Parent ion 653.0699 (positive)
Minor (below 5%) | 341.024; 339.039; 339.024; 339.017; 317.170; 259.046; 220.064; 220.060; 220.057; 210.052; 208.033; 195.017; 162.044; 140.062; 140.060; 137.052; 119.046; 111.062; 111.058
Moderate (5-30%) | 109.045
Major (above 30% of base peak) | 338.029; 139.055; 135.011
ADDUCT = [2M+Na]+
NEUTRAL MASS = 315.0399
FORMULA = C13H14FNO3S2
DIAGNOSTIC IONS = 109.045 = fluorobenzyl
GROUPS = sulfone; methoxy; benzene ring; thiazole; aryl fluoride
SMILES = COc1ccc(F)cc1CS(=O)(=O)Cc1csc(C)n1
INSTRUMENT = Bruker timsTOF Pro 2
COLLISION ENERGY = 60 eV
CCS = 235.5
